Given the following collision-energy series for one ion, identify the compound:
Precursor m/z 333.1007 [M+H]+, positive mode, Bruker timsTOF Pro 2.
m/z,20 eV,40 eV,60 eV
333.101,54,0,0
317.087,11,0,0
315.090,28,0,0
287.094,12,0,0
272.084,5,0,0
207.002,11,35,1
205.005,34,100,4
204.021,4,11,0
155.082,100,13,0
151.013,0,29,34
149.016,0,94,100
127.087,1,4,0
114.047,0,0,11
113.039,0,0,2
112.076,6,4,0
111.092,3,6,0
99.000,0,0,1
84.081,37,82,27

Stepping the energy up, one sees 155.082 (C7H11N2O2+) lose its lead to 149.016 (C9H6Cl+).
Fragments	315.090 C17H16ClN2O2+; 287.094 C16H16ClN2O+; 205.005 C11H6ClO2+; 204.021 C11H7ClNO+; 155.082 C7H11N2O2+; 149.016 C9H6Cl+; 114.047 C9H6+; 84.081 C5H10N+
Formula	C17H17ClN2O3
Smiles	O=C(NC1CCCCNC1=O)c1ccc(-c2ccccc2Cl)o1
